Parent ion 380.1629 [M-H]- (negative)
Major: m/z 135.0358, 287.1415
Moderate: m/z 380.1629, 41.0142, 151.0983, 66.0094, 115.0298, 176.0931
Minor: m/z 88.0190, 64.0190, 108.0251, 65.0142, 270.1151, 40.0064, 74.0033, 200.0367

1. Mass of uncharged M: 381.1713
2. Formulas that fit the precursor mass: C11H24FN9O3S (-1.3 ppm), C19H20FN7O (-3.0 ppm), C16H29FNO6P (-3.9 ppm); 38 CHNOPSFCl formulas within 5 ppm
3. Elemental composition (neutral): C19H20FN7O
4. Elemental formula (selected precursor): C19H19FN7O-
5. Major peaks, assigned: 287.1415 C14H16FN6-, 176.0931 C8H10N5-, 41.0142 CHN2-
6. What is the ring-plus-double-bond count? 13
7. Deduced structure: c1cc(Nc2nc(NN=Cc3ccco3)nc(N3CCCCC3)n2)ccc1F
8. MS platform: Orbitrap ID-X, MSn scans merged into one pseudo-MS2
9. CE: merged NCE 20/30/40/60
